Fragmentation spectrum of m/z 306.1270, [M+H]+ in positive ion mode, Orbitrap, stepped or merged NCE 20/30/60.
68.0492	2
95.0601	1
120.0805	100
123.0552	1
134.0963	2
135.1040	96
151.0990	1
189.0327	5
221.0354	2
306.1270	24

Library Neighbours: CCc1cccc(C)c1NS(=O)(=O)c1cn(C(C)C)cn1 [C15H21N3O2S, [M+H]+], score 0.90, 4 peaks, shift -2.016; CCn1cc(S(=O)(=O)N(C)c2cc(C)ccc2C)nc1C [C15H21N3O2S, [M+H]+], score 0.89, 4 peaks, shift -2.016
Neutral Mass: 305.1198
Formula: C15H19N3O2S
Smiles: CCc1cccc(C)c1NS(=O)(=O)c1cnc2n1CCC2
